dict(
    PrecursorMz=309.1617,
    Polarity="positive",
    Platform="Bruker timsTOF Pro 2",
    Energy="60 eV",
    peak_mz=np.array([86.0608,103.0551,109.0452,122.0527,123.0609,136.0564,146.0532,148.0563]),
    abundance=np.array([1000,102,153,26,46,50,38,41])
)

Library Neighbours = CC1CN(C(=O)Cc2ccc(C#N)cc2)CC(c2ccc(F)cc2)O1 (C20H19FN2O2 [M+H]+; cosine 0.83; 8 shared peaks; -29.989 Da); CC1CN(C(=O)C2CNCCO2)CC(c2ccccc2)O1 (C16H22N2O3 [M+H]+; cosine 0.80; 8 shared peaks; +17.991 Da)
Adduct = [M+H]+
Neutral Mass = 308.1536
Candidate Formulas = C17H25O3P (+0.9 ppm), C11H25ClN6S (-1.8 ppm), C16H21FN2O3 (+2.6 ppm); 28 CHNOPSFCl formulas within 10 ppm
Formula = C16H21FN2O3
Smiles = c1cc(C2CN(C(=O)C3COCCN3)CC(C)O2)ccc1F
